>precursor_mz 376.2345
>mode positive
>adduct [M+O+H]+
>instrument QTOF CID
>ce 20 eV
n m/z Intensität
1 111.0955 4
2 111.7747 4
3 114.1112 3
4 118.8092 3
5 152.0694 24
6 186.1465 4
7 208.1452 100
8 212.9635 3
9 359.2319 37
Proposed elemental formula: C19H29N5O2. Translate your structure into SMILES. Cc1cc(C(=O)NC2CCCCC2Cc2nn(C)c(=O)n2C)c(C)n1C.
